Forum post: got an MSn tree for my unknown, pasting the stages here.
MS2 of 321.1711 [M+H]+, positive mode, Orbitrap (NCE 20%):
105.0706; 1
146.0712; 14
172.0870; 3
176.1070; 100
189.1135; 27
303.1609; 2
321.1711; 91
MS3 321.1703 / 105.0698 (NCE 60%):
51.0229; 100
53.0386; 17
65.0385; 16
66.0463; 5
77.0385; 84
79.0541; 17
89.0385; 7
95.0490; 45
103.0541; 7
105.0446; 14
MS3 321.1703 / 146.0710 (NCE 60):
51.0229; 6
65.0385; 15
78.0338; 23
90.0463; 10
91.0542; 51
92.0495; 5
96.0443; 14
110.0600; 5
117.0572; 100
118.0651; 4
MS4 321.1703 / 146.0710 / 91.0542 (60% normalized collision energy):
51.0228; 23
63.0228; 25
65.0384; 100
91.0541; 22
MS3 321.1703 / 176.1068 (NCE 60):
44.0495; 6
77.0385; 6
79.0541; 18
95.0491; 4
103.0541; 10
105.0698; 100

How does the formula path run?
C19H21N4O+, minus C11H12N4O gives C8H9+
C19H21N4O+, minus C11H13NO gives C8H8N3+, minus CHN3 gives C7H7+
C19H21N4O+, minus C8H7N3 gives C11H14NO+
formula: C19H20N4O
smiles: Cc1cccc(CC(=O)NCCn2ccc(-c3ccccn3)n2)c1
